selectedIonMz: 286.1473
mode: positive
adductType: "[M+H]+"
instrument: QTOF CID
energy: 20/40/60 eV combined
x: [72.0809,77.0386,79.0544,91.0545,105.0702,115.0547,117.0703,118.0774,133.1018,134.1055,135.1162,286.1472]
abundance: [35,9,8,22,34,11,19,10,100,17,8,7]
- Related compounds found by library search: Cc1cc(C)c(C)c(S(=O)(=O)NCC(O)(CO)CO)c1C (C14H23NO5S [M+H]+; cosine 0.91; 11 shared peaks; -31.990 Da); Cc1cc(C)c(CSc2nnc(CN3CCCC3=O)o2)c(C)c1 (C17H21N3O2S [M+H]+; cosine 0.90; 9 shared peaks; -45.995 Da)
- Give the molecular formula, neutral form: C14H23NO3S
- Report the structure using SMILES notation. CCC(CO)NS(=O)(=O)c1c(C)c(C)cc(C)c1C
